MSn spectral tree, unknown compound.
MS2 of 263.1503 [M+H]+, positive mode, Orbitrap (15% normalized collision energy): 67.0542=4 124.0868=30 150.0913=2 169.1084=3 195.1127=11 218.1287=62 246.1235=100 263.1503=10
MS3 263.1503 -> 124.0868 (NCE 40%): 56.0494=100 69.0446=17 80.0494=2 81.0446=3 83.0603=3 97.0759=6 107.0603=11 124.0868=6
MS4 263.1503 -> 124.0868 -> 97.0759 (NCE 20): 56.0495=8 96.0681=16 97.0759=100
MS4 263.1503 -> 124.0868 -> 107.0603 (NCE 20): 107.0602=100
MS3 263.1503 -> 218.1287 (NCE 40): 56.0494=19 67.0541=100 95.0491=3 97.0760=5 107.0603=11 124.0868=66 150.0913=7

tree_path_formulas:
C13H19N4O2+ -(C7H9NO2)-> C6H10N3+ -(CHN)-> C5H9N2+
C13H19N4O2+ -(C7H9NO2)-> C6H10N3+ -(H3N)-> C6H7N2+
C13H19N4O2+ -(CH3NO)-> C12H16N3O+
{"formula": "C13H18N4O2", "smiles": "CC(Cn1cccn1)(NC(=O)C1CC=CC1)C(N)=O"}
